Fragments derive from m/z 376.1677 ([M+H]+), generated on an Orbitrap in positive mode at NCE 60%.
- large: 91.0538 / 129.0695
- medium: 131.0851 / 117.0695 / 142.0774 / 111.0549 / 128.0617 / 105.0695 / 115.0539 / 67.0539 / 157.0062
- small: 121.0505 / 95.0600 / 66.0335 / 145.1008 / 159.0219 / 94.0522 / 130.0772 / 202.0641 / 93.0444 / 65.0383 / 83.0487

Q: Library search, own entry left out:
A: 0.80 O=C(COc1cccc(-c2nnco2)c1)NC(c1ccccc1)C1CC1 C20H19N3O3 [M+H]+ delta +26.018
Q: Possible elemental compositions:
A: C13H28Cl2FN5O2 (0.0 ppm), C17H27FNO5P (-1.8 ppm), C19H25N3O3S (-3.3 ppm); 41 CHNOPSFCl formulas within 5 ppm
Q: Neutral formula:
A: C19H25N3O3S
Q: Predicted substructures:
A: sulfonamide; benzene ring; pyridine
Q: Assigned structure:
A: CN(C)S(=O)(=O)c1ccc(NCC2(c3ccccc3)CCOCC2)nc1
